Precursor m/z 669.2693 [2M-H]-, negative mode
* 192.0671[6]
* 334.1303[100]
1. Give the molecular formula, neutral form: C17H21NO6
2. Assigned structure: O=C(O)CC1(NC(=O)c2ccc3c(c2)OCCCO3)CCOCC1
3. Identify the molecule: 2-[4-(3,4-dihydro-2H-1,5-benzodioxepine-7-amido)oxan-4-yl]acetic acid
4. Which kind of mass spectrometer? Bruker timsTOF Pro 2
5. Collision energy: 40 eV
6. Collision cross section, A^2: 243.9
